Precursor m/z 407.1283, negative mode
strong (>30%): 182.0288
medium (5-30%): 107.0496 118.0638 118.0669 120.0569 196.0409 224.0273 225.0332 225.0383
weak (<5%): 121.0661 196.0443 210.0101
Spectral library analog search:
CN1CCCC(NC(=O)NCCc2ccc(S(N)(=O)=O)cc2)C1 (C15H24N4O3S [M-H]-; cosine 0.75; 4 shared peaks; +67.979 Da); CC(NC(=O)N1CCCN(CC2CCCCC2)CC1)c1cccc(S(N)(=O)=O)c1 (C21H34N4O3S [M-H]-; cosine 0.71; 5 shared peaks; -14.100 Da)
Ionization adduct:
[M+HCOO]-
Candidate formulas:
C18H22N2O4S (+0.2 ppm), C23H19FO3 (-4.8 ppm), C14H22N2O9 (-6.7 ppm), C15H23ClF4O3 (+8.0 ppm); 101 CHNOPSFCl formulas within 10 ppm
What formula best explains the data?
C18H22N2O4S
Main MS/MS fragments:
225.0332 C9H9N2O3S-, 196.0443 C9H10NO2S-, 182.0288 C8H8NO2S-, 121.0661 C8H9O-, 120.0569 C8H8O-, 118.0669 C8H8N-, 107.0496 C7H7O-
Precursor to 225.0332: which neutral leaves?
C10H14O3
DBE:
9
Canonical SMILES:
COc1cc(CC(=O)NC(C)c2cccc(S(N)(=O)=O)c2)ccc1C
Name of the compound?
2-(3-methoxy-4-methylphenyl)-N-[1-(3-sulfamoylphenyl)ethyl]acetamide
MS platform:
Bruker timsTOF Pro 2
Which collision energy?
60 eV
CCS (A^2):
190.7
